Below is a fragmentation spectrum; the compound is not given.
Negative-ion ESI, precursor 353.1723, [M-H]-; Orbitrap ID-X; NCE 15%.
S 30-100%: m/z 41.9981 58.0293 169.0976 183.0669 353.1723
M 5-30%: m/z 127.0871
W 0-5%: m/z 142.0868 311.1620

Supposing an [M-H]- ion, M works out to 353.1723 + 1.0073 = 354.1796 Da.
Exam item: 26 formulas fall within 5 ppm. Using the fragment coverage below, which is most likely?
C10H26N8O4S -0.6 ppm, 100%
C17H26N2O6 +1.4 ppm, 100%
C18H22N6O2 -2.4 ppm, 100%
Fragment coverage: C18H22N6O2 equals C17H26N2O6. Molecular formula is C18H22N6O2 (-2.4 ppm, RDBE 11).
Observed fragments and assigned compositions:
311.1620 C16H19N6O-, loss of ketene (C2H2O)
58.0293 C2H4NO-, loss of C16H17N5O
41.9981 CNO-, loss of C17H21N5O; cyanate
Conclusion: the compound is CC(=O)NC(CC(C)C)c1nc(Cc2nncn2-c2ccccc2)no1, formula C18H22N6O2.
